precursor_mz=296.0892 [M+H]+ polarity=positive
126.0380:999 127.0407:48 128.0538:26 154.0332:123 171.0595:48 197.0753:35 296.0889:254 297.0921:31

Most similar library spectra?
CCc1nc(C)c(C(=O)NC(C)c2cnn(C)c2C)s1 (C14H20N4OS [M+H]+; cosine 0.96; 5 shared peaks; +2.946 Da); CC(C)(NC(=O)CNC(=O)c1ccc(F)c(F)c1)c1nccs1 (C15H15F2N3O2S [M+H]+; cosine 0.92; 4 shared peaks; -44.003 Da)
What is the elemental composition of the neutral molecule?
C13H17N3OS2
Interpreted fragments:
171.0595 C7H11N2OS+; 154.0332 C7H8NOS+; 126.0380 C6H8NS+
Which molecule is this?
N-[1-(4-methyl-1,3-thiazol-2-yl)ethyl]-2-(propan-2-yl)-1,3-thiazole-5-carboxamide
Top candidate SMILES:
C(=O)(NC(C)c1nc(C)cs1)c1cnc(C(C)C)s1
MS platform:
Bruker timsTOF Pro 2
Collision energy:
20 eV
CCS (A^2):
172.0
